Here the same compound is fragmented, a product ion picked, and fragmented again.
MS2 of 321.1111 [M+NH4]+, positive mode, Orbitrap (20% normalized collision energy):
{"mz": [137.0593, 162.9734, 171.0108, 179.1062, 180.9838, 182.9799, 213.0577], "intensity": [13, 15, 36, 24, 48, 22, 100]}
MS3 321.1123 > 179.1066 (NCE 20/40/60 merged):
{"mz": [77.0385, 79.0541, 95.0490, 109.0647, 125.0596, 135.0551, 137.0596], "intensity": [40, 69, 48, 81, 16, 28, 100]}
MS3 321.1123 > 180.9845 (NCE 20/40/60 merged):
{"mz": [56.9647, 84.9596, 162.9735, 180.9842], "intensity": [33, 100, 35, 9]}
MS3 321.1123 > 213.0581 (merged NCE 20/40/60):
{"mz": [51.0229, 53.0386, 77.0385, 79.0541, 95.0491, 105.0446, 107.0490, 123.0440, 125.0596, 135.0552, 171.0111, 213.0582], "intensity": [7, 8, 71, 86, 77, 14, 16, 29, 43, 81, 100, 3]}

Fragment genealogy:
C12H21N2O6S+ -(C2H8N2O3)-> C10H13O3S+
Neutral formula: C12H17NO6S. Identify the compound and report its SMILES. Cc1cc(S(=O)(=O)NOCC(=O)O)ccc1OC(C)C.
